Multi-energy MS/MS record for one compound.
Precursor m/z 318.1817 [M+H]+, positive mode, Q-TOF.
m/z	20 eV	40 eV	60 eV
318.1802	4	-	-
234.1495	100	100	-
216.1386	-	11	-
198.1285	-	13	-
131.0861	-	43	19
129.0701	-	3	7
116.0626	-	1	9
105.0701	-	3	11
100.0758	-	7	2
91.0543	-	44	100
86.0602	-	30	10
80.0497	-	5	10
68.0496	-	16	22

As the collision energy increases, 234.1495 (C14H20NO2+) gives way to 91.0543 (C7H7+) as the dominant ion.
Neutral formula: C17H23N3O3
Write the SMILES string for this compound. C(C(O)CCc1ccccc1)N1CC(O)CC1c1nc(C)no1
What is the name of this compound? (3R,5R)-1-(2-hydroxy-4-phenylbutyl)-5-(3-methyl-1,2,4-oxadiazol-5-yl)pyrrolidin-3-ol
